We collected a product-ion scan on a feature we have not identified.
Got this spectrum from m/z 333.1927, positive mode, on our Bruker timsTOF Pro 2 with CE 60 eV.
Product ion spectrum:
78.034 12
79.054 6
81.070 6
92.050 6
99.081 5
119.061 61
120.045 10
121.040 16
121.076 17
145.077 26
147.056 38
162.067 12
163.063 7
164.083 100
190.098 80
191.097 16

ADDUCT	[M+H]+
NEUTRAL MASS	332.1848
PRECURSOR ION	C17H25N4O3+
FRAGMENTS	190.098 C10H12N3O+, 164.083 C8H10N3O+, 147.056 C8H7N2O+, 145.077 C9H9N2+, 119.061 C7H7N2+
FORMULA	C17H24N4O3
RDBE	8
GROUPS	amide, aniline nitrogen, pyridine, piperazine
SMILES	CC1OCCCC1C(=O)N1CCN(c2ccc(C(N)=O)cn2)CC1
